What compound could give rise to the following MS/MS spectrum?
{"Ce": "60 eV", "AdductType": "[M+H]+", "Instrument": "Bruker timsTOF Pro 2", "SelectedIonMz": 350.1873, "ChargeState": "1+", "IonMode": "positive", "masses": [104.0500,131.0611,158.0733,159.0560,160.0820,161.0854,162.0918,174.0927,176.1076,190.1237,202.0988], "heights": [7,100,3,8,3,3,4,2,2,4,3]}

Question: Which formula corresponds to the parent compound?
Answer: C21H23N3O2
Question: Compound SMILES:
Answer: COc1ccc2c(c1)CC(C)N(C(=O)Cc1c[nH]c3ncccc13)C2C
